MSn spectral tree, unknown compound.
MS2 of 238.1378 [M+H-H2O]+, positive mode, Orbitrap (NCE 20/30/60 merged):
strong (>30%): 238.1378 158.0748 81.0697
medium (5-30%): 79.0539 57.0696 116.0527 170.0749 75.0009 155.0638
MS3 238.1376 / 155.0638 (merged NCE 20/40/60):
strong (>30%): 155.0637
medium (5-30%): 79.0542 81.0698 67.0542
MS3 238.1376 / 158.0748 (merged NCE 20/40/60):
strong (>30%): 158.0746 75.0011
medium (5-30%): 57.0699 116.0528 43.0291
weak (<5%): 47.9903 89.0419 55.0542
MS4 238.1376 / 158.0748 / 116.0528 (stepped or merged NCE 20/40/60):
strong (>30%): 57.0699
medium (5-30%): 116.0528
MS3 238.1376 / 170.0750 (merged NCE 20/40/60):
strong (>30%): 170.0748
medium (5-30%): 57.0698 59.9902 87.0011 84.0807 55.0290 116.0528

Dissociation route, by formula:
C12H20N3S+, minus C5H9N gives C7H11N2S+
C12H20N3S+, minus C6H8 gives C6H12N3S+, minus CH2N2 gives C5H10NS+
C12H20N3S+, minus C5H8 gives C7H12N3S+
formula	C12H21N3OS
smiles	CC(C)(C)c1nsc(NCC2(O)CCCC2)n1
